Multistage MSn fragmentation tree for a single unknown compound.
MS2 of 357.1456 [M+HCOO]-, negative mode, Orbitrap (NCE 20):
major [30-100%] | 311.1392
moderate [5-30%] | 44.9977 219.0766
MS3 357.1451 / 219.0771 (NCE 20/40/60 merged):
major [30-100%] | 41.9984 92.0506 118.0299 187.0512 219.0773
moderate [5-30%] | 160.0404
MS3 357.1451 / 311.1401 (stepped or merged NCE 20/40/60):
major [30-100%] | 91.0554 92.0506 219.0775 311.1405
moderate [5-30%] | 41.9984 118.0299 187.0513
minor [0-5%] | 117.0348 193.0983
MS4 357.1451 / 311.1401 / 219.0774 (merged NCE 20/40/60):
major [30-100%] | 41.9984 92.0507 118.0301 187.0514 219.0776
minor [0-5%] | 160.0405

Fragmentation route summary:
C19H21N2O5-, minus C8H10O2 gives C11H11N2O3-
C19H21N2O5-, minus CH2O2 gives C18H19N2O3-, minus C7H8 gives C11H11N2O3-
Neutral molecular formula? C18H20N2O3
Annotated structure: COCCNC(=O)c1cccc(NC(=O)Cc2ccccc2)c1
